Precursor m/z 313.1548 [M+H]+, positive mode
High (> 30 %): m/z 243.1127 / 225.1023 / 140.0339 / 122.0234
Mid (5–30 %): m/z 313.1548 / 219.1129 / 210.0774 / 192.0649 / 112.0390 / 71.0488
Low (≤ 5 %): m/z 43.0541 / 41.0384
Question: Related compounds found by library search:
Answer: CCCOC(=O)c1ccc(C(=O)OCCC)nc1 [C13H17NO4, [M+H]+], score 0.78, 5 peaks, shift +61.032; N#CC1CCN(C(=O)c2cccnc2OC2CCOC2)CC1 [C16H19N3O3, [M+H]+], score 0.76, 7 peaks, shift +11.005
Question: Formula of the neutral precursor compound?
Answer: C18H20N2O3
Question: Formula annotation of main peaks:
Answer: 243.1127 C14H15N2O2+; 225.1023 C14H13N2O+; 210.0774 C13H10N2O+; 192.0649 C10H10NO3+; 122.0234 C6H4NO2+; 71.0488 C4H7O+; 43.0541 C3H7+; 41.0384 C3H5+
Question: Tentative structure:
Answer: C1CC(Oc2ncccc2C(=O)Nc2ccc(C)c(C)c2)CO1
Question: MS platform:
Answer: Orbitrap ID-X
Question: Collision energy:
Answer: NCE 15/20/30/45/60 merged
